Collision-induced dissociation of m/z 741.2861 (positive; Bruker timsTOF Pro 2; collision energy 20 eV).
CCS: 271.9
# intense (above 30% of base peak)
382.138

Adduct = [2M+Na]+
Neutral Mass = 359.1481
Formula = C18H21N3O5
Fragments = 382.138 C18H21N3NaO5+
